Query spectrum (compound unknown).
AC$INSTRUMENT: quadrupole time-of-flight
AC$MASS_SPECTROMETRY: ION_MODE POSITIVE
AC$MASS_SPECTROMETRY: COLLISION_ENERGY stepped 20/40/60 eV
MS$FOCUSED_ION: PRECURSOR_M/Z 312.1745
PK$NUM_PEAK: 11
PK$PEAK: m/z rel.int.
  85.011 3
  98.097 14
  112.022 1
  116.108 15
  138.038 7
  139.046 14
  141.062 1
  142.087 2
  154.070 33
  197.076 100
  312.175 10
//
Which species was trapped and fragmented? [M+H]+
Exact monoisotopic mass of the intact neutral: 311.1667
Precursor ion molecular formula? C15H26N3O2S+
What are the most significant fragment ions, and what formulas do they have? 197.076 C9H13N2OS+, 154.070 C8H12NS+, 116.108 C6H14NO+
Formula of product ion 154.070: C8H12NS+
Neutral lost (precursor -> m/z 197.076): C6H13NO
Which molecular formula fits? C15H25N3O2S
Rings/DBs: 5
Moieties: alcohol, urea, piperidine, thiazole
Structure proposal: CC(C)c1nc(CCNC(=O)N2CCCC(C)(O)C2)cs1
